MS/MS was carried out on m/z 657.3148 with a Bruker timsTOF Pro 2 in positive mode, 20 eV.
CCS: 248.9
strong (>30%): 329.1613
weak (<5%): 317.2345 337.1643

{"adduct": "[2M+H]+", "neutral_mass": "328.1535", "formula": "C17H20N4O3"}
